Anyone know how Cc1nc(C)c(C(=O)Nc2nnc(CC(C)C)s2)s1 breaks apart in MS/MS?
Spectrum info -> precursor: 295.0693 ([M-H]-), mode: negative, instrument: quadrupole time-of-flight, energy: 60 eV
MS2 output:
70.997   999, 112.023   269, 180.024   220
CCS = 175.2
